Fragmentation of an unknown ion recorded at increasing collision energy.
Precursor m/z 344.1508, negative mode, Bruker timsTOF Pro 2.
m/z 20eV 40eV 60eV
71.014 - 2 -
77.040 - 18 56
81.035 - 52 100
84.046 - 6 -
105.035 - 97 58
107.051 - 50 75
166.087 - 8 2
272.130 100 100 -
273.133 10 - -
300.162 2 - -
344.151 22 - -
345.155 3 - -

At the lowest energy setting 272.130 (C16H18NO3-) is the base peak; at the highest, 81.035 (C5H5O-) is.
{"adduct": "[M-H]-", "formula": "C19H23NO5", "smiles": "Cc1ccc(C2COCCN2Cc2ccc(OC(C)C(=O)O)cc2)o1"}
